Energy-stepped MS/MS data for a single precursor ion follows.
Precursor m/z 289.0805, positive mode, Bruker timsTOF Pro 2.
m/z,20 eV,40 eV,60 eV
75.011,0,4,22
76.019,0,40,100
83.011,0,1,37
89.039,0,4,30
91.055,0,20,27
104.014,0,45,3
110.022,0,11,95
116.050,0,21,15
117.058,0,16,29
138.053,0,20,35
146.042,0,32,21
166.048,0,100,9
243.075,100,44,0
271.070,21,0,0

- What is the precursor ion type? [M+H]+
- Top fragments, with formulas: 271.070 C12H10F3N2O2+; 243.075 C11H10F3N2O+; 166.048 C6H7F3NO+; 138.053 C5H7F3N+; 110.022 C3H3F3N+; 104.014 C6H2NO+; 83.011 C2H2F3+
- So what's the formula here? C12H11F3N2O3
- What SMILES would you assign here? C=CCN(CC(F)(F)F)C(=O)c1ccnc(C(=O)O)c1
